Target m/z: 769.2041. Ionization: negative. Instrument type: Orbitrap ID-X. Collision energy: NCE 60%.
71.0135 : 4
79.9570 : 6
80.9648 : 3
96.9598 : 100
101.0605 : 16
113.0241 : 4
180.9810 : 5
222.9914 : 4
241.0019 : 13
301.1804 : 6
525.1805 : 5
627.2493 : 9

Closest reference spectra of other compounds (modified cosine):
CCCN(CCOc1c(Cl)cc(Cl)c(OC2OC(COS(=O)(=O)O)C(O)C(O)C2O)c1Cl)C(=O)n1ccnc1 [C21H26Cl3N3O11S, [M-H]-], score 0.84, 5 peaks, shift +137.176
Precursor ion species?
[M-H]-
What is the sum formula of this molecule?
C31H46O18S2
Annotate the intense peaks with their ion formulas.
627.2493 C30H43O12S-, 525.1805 C25H33O10S-, 301.1804 C19H25O3-, 222.9914 C6H7O7S-, 180.9810 C4H5O6S-, 101.0605 C5H9O2-, 96.9598 HO4S-, 79.9570 O3S-
Identify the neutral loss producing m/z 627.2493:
CH2O6S
Structural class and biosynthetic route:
Terpenoids; Diterpenoids; Norkaurane diterpenoids
Structural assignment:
C=C1C2CCC3C4(C)CC(OC5OC(CO)C(OS(=O)(=O)O)C(OS(=O)(=O)O)C5OC(=O)CC(C)C)CC(C(=O)O)(C(=O)O)C4CCC3(C2)C1O
What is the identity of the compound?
Carboxyatractyloside
Producer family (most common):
Asteraceae
